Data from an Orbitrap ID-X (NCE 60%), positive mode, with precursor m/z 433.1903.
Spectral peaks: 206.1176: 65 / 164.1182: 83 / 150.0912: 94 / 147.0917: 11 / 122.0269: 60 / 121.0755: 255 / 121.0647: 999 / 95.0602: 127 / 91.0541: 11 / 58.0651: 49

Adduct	[M+H]+
Formula	C21H28N4O4S
Smiles	COc1ccc(CC(=O)NCCCS(=O)(=O)N2CCN(c3ccccn3)CC2)cc1
